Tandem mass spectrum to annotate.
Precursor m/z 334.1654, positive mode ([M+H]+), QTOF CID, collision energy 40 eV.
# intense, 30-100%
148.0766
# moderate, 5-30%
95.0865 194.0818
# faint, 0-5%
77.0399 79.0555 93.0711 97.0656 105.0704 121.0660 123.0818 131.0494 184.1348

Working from [M+H]+: M = 334.1654 - 1.0073 = 333.1581 Da.
Elemental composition C18H23NO5 (+1.5 ppm, RDBE 8), picked from 37 formulas within 10 ppm.
So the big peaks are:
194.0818 C10H12NO3+, loss of C8H12O2
148.0766 C9H10NO+, loss of C9H14O4
123.0818 C8H11O+, loss of C10H13NO4
95.0865 C7H11+, loss of C11H13NO5
93.0711 C7H9+, loss of C11H15NO5
Fragments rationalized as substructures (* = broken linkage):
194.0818 *N1CCOc2ccccc2C1C(=O)O
148.0766 *C1c2ccccc2OCCN1*
123.0818 *CCOc1ccccc1*
Structure: O=C(O)C1c2ccccc2OCCN1C(=O)CCC1CCOCC1 (C18H23NO5).
